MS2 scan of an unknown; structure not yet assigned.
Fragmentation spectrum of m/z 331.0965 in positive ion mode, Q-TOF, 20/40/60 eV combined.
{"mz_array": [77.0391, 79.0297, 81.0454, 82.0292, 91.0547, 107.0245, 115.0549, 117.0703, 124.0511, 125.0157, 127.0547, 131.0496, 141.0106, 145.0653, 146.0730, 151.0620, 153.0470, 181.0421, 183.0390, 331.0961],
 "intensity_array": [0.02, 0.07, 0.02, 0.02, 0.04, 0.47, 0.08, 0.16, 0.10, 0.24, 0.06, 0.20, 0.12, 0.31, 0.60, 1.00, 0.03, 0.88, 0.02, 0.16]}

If [M+H]+ is correct, the neutral compound is 331.0965 - 1.0073 = 330.0892 Da.
Of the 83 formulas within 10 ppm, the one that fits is C16H15ClN4O2 (+2.6 ppm, RDBE 11).
Observed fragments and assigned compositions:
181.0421 C10H10ClO+, loss of C6H6N4O
151.0620 C6H7N4O+, loss of C10H9ClO
145.0653 C10H9O+, loss of C6H7ClN4O
141.0106 C7H6ClO+, loss of C9H10N4O
131.0496 C9H7O+, loss of C7H9ClN4O
127.0547 C10H7+, loss of C6H9ClN4O2
125.0157 C7H6Cl+, loss of C9H10N4O2; chlorobenzyl
117.0703 C9H9+, loss of C7H7ClN4O2
115.0549 C9H7+, loss of C7H9ClN4O2
The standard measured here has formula C16H15ClN4O2 and structure Cc1noc2ncnc(NC3CCCOc4c(Cl)cccc43)c12.
